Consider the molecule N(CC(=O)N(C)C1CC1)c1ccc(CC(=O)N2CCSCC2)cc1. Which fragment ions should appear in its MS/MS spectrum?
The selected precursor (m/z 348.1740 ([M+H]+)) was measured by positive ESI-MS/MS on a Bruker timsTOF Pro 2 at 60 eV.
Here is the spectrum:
76.0222 3
89.0389 10
90.0468 11
91.0548 24
104.0532 11
106.0656 3
117.0577 7
118.0657 100
119.0731 58
130.0322 3
146.0604 56
